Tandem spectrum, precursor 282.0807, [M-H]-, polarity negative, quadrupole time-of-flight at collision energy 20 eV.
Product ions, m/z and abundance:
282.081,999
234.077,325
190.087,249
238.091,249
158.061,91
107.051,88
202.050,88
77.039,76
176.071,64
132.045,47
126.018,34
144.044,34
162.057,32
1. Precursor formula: C13H16NO4S-
2. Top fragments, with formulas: 238.091 C12H16NO2S-, 234.077 C12H12NO4-, 202.050 C11H8NO3-, 190.087 C11H12NO2-, 176.071 C10H10NO2-, 158.061 C10H8NO-, 107.051 C7H7O-, 77.039 C6H5-
3. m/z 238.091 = C12H16NO2S-
4. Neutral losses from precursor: CO2 (carbon dioxide) to 238.091, CH4S (methanethiol) to 234.077
5. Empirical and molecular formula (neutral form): C13H17NO4S
6. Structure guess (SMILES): COc1ccccc1C(=O)NC(CCSC)C(=O)O
